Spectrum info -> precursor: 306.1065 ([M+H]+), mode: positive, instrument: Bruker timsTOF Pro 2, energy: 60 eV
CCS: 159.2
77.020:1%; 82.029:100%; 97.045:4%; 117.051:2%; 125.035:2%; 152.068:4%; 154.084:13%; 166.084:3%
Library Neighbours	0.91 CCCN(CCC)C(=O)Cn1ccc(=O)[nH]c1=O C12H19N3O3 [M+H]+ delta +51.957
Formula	C12H14F3N3O3
Rdbe	6
Smiles	O=C(Cn1ccc(=O)[nH]c1=O)N1CCCC(C(F)(F)F)C1
